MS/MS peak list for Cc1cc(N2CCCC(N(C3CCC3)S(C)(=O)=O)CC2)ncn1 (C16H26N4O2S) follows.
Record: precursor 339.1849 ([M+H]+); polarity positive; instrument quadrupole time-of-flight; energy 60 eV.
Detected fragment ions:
94.053 24 C5H6N2+
109.064 7
109.076 7
110.071 13 C5H8N3+
122.072 71 C6H8N3+
134.071 7 C7H8N3+
135.079 4
136.087 23 C7H10N3+
137.095 16
148.087 8 C8H10N3+
150.103 14 C8H12N3+
161.108 21 C10H13N2+
162.103 21 C9H12N3+
176.119 5 C10H14N3+
190.134 100 C11H16N3+
231.161 4 C13H19N4+
